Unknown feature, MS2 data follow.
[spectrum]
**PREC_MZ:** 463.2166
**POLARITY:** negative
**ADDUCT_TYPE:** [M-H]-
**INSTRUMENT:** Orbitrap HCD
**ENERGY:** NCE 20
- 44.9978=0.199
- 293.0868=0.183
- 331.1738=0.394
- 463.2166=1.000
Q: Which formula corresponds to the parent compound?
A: C21H36O11
Q: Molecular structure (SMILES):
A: CC12CCC(C(OC3OC(COC4OCC(O)(CO)C4O)C(O)C(O)C3O)C1)C(C)(C)O2
